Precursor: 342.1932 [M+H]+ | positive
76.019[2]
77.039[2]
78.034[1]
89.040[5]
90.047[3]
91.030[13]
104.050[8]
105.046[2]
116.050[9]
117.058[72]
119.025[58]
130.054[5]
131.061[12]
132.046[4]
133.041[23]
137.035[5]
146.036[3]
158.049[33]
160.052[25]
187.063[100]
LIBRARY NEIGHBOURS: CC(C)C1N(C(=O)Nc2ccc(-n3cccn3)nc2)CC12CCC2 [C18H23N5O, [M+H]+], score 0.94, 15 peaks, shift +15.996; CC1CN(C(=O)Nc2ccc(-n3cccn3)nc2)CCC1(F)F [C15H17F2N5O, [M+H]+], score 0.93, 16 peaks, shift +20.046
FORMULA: C18H23N5O2
PRECURSOR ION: C18H24N5O2+
GROUPS: urea; pyridine; piperidine; pyrazole
SMILES: N(C(=O)N1CCCC2(CCOCC2)C1)c1ccc(-n2cccn2)nc1
NAME: N-[6-(1H-pyrazol-1-yl)pyridin-3-yl]-9-oxa-2-azaspiro[5.5]undecane-2-carboxamide
INSTRUMENT: Bruker timsTOF Pro 2
COLLISION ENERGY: 60 eV
CCS: 187.0
